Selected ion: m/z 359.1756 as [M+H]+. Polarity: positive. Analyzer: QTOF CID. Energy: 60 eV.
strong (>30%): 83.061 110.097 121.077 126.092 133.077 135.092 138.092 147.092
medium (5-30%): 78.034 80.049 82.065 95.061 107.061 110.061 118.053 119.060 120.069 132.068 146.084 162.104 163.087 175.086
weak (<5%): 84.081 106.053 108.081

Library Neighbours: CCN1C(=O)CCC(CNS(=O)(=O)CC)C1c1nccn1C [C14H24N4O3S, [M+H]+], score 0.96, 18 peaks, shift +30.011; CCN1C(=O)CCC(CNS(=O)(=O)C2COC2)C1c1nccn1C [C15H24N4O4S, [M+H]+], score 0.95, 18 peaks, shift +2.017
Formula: C15H26N4O4S
Rdbe: 5
Smiles: CCN1C(=O)CCC(CNS(=O)(=O)CCOC)C1c1nccn1C
